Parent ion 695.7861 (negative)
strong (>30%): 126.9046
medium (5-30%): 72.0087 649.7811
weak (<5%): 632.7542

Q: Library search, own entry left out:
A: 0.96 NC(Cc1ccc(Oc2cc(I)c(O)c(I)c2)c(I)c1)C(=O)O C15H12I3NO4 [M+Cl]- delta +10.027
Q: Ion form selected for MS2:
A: [M+HCOO]-
Q: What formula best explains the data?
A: C15H12I3NO4
Q: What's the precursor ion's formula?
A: C16H13I3NO6-
Q: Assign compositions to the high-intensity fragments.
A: 649.7811 C15H11I3NO4-, 126.9046 I-, 72.0087 C2H2NO2-
Q: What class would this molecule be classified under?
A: Carboxylic acids and derivatives / Amino acids, peptides, and analogues
Q: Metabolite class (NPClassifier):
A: Amino acids and Peptides / Small peptides / Aminoacids
Q: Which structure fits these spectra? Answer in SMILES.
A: NC(Cc1cc(I)c(Oc2ccc(O)c(I)c2)c(I)c1)C(=O)O
Q: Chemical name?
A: liothyronine
Q: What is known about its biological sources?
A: Homo sapiens
Q: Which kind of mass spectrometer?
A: Orbitrap ID-X
Q: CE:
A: 20% (normalized)
